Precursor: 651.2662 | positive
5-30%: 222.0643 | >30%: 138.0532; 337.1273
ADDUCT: [2M+Na]+
FORMULA: C16H18N4O3
PRECURSOR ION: C32H36N8NaO6+
FRAGMENTS: 337.1273 C16H18N4NaO3+; 222.0643 C11H9N3NaO+; 138.0532 C5H9NNaO2+
SMILES: Cn1cc(-c2ccccc2)c(NC(=O)N2CCC(C(=O)O)C2)n1
INSTRUMENT: Bruker timsTOF Pro 2
COLLISION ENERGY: 40 eV
CCS: 254.8
